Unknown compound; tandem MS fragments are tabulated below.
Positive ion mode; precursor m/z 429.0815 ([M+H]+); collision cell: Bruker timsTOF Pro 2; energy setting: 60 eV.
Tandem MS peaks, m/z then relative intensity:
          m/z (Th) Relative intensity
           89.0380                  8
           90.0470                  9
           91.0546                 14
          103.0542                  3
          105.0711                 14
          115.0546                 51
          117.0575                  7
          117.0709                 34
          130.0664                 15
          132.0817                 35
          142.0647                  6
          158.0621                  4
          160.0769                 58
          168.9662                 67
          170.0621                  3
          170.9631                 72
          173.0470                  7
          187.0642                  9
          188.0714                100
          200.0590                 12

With [M+H]+ as the ion type, we get M = 429.0815 - 1.0073 = 428.0742.
Elemental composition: C21H21BrN2O3, +1.6 ppm, RDBE 12.
Going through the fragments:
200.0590 C11H8N2O2+, loss of C10H14BrO
188.0714 C11H10NO2+, loss of C10H12BrNO
168.9662 C7H6Br+, loss of C14H16N2O3
160.0769 C10H10NO+, loss of C11H12BrNO2
132.0817 C9H10N+, loss of C12H12BrNO3
130.0664 C9H8N+, loss of C12H14BrNO3
117.0709 C9H9+, loss of C12H13BrN2O3
115.0546 C9H7+, loss of C12H15BrN2O3
91.0546 C7H7+, loss of C14H15BrN2O3; benzyl/tropylium
Portions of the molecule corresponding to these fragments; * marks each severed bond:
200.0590 *NC(=O)c1[nH]c2c(*)cccc2c(=O)c1C
188.0714 *c1[nH]c2c(OC)cccc2c(=O)c1C
168.9662 *Cc1ccccc1Br
160.0769 *C(=O)NC(C)Cc1ccccc1*
Record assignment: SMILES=COc1cccc2c(=O)c(C)c(C(=O)NC(C)Cc3ccccc3Br)[nH]c12; formula=C21H21BrN2O3
